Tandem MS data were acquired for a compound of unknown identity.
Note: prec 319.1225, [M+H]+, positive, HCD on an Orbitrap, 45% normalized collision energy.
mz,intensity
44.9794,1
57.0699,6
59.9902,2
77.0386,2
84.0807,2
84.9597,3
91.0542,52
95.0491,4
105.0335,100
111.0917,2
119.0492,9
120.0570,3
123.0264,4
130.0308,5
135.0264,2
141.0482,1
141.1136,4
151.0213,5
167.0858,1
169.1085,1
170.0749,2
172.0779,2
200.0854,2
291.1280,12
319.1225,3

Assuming [M+H]+, what neutral mass results? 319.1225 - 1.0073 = 318.1152 Da.
28 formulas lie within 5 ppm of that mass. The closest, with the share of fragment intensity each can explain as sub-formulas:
C15H18N4O2S +0.6 ppm, 99%
C12H19FN4O3S -3.0 ppm, 99%
C10H19ClN8S +3.2 ppm, 91%
Coverage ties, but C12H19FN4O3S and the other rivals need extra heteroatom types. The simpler C15H18N4O2S is right (+0.6 ppm; RDBE 9).
The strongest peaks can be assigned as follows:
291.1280 C14H19N4OS+, loss of carbon monoxide (CO)
151.0213 C8H7OS+, loss of C7H12N4O
141.1136 C6H13N4+, loss of C9H6O2S
130.0308 C3H6N4S+, loss of C12H13O2
123.0264 C7H7S+, loss of C8H12N4O2
119.0492 C8H7O+, loss of C7H12N4OS
105.0335 C7H5O+, loss of C8H14N4OS; benzoyl
91.0542 C7H7+, loss of C8H12N4O2S
57.0699 C4H9+, loss of C11H10N4O2S; butyl cation
Give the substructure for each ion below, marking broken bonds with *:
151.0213 *SCC(=O)c1ccccc1
119.0492 *CC(=O)c1ccccc1
105.0335 *C(=O)c1ccccc1
57.0699 *C(C)(C)C
We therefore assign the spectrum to CC(C)(C)c1nnc(SCC(=O)c2ccccc2)n(N)c1=O, a compound of formula C15H18N4O2S.
